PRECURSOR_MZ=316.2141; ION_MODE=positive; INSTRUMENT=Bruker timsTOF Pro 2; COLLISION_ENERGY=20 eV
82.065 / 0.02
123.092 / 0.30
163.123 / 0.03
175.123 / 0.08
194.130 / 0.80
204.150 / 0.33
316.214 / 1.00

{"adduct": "[M+H]+", "formula": "C17H25N5O", "fragments": "204.150 C12H18N3+, 194.130 C10H16N3O+, 123.092 C7H11N2+", "smiles": "CCCc1nc(CN2CCCC2c2nc3c([nH]2)CCCC3)no1"}
